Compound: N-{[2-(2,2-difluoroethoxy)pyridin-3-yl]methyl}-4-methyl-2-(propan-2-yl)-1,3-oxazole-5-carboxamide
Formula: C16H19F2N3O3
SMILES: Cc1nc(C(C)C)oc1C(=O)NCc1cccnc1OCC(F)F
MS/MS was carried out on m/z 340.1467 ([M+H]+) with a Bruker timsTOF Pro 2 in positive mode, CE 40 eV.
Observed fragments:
mz = np.array([126.0918, 172.0574, 111.0684, 340.1478, 92.0503, 110.0607, 123.0559, 125.0840, 84.0452, 187.0683, 152.0714])
intensity = np.array([999, 748, 664, 459, 261, 255, 159, 137, 134, 119, 113])
Collision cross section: 178.5
